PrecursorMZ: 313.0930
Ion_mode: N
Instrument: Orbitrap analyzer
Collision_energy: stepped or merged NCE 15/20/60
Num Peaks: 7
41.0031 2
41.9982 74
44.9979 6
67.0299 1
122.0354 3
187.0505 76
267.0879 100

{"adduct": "[M+HCOO]-", "formula": "C14H12N4O2", "smiles": "O=C(NCc1cnc[nH]1)c1cc(-c2ccccc2)no1"}
